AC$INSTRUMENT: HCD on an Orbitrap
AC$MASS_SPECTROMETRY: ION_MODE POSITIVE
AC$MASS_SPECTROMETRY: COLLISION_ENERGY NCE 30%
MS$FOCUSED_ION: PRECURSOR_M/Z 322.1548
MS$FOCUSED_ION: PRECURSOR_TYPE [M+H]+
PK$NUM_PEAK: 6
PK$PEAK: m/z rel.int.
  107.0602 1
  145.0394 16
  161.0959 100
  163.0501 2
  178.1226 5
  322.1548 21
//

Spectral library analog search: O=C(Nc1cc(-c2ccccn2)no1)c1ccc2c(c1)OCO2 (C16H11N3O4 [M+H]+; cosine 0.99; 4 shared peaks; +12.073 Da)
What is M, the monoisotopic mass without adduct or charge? 321.1477
Formulas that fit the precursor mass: C19H19N3O2 (-0.6 ppm), C11H23N5O4S (+1.4 ppm), C14H22F3N3S (-3.5 ppm), C16H20FN3O3 (-4.2 ppm); 17 CHNOPSFCl formulas within 5 ppm
Neutral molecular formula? C19H19N3O2
Which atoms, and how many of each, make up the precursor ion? C19H20N3O2+
Annotate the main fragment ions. 178.1226 C11H16NO+; 161.0959 C11H13O+; 145.0394 C8H5N2O+
Functional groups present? amide, benzene ring, pyridine
Structure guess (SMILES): CC(C)(C)c1ccc(C(=O)Nc2cc(-c3ccccn3)no2)cc1
Compound: 4-TERT-BUTYL-N-[3-(PYRIDIN-2-YL)-1,2-OXAZOL-5-YL]BENZAMIDE
